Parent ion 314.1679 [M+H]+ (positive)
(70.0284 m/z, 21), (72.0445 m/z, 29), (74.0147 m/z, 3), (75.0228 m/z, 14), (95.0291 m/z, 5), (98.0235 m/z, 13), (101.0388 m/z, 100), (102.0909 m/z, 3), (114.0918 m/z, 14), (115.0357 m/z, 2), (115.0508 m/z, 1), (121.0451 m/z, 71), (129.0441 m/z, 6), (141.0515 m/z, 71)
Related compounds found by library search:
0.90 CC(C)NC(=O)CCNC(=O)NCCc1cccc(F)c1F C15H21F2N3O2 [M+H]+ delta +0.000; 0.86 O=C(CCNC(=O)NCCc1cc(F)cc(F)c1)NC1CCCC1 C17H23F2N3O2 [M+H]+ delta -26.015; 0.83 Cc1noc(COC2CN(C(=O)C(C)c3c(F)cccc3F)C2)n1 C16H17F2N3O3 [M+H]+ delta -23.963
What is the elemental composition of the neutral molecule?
C15H21F2N3O2
Formula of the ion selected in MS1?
C15H22F2N3O2+
Which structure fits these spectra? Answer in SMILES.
CC(C)NC(=O)CCNC(=O)NCCc1ccc(F)cc1F
Instrument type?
Bruker timsTOF Pro 2
Collision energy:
60 eV
Collision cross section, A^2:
171.2
